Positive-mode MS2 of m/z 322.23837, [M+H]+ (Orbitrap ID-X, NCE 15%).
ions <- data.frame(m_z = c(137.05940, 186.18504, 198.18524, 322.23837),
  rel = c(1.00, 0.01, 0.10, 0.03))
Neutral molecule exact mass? 321.2304
What's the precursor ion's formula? C19H32NO3+
Product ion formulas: 198.18524 C12H24NO+; 137.05940 C8H9O2+
Note: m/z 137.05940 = C8H9O2+
Determine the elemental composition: C19H31NO3
Which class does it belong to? Phenols
Structural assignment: COc1cc(CNC(=O)CCCCCCCC(C)C)ccc1O
What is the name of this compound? homodihydrocapsaicin
Anyone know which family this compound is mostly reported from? Solanaceae
